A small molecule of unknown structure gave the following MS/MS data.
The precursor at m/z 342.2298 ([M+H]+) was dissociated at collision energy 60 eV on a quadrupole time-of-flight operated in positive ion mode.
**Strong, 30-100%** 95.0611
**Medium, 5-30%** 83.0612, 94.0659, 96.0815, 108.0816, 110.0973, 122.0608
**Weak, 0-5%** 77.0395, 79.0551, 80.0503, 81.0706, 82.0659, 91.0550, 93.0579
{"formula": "C19H27N5O", "smiles": "Cc1ccc(O)c(CN(Cc2nccn2C)C2CC23CCNCC3)n1", "name": "2-[({6-azaspiro[2.5]octan-1-yl}[(1-methyl-1H-imidazol-2-yl)methyl]amino)methyl]-6-methylpyridin-3-ol"}
